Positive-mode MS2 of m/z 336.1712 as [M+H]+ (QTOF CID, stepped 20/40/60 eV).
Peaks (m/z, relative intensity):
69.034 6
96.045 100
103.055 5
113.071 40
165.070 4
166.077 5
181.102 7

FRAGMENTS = 181.102 C14H13+, 166.077 C13H10+, 113.071 C5H9N2O+, 103.055 C8H7+, 96.045 C5H6NO+
FORMULA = C20H21N3O2
GROUPS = urea; benzene ring
SMILES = Cc1ocnc1CNC(=O)NCC(c1ccccc1)c1ccccc1
